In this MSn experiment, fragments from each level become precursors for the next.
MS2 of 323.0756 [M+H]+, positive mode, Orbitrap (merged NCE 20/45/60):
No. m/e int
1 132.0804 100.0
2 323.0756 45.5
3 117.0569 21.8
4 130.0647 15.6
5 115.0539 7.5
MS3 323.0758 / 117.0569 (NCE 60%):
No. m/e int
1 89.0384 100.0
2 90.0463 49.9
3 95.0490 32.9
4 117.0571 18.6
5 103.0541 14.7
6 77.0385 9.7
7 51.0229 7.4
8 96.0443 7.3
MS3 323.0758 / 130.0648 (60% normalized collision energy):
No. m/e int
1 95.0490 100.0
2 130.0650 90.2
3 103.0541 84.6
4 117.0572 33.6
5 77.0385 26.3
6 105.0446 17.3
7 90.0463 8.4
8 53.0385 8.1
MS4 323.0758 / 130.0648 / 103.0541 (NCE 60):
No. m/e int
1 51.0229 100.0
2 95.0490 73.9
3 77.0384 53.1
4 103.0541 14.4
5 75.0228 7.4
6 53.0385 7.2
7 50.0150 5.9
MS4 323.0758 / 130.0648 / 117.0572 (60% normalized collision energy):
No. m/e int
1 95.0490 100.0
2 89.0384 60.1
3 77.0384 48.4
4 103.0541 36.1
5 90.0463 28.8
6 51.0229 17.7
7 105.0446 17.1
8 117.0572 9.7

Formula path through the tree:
C16H14ClF2N2O+, minus C8H7ClF2NO gives C8H7N+
C16H14ClF2N2O+, minus C7H6ClF2NO gives C9H8N+, minus CHN gives C8H7+
C16H14ClF2N2O+, minus C7H6ClF2NO gives C9H8N+, minus CH gives C8H7N+
Provide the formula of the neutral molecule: C16H13ClF2N2O
What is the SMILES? O=C(NC1CCc2ncccc2C1)c1cc(F)c(Cl)cc1F
